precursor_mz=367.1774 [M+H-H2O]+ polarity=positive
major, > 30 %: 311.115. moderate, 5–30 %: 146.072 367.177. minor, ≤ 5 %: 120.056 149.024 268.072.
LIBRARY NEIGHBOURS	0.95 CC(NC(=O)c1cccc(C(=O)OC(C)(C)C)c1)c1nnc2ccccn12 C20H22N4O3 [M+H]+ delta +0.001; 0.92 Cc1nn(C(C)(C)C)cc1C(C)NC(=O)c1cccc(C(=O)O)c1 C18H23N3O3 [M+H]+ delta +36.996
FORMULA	C20H24N4O4
FRAGMENTS	311.115 C16H15N4O3+; 120.056 C6H6N3+
SMILES	Cc1nn(C)c(=O)c(C(=O)Nc2ccc(C(=O)NC3CCOCC3)cc2)c1C
INSTRUMENT	Bruker timsTOF Pro 2
COLLISION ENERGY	20 eV
CCS	202.0
